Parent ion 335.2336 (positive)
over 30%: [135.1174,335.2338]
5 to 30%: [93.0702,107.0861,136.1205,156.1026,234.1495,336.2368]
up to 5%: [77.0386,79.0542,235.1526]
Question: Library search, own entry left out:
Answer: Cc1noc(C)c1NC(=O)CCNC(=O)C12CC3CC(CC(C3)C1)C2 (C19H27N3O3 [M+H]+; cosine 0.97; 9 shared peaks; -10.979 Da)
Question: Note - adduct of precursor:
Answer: [M+H]+
Question: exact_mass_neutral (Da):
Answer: 334.2256
Question: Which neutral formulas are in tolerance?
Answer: C19H30N2O3 (+2.0 ppm), C17H32F2N2S (+2.7 ppm), C19H30F4 (-6.1 ppm), C12H27FN8O2 (+6.7 ppm), C24H30O (-10.0 ppm); 16 CHNOPSFCl formulas within 10 ppm
Question: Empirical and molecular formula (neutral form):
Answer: C19H30N2O3
Question: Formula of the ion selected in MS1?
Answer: C19H31N2O3+
Question: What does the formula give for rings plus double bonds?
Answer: 6
Question: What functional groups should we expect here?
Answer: amide
Question: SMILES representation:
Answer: O=C(CCNC(=O)C12CC3CC(CC(C3)C1)C2)NCC1CCOC1
Question: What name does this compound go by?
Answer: 3-[(adamantan-1-yl)formamido]-N-[(oxolan-3-yl)methyl]propanamide
Question: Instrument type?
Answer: Bruker timsTOF Pro 2
Question: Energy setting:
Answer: 20/40/60 eV combined
Question: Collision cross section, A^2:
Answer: 190.3
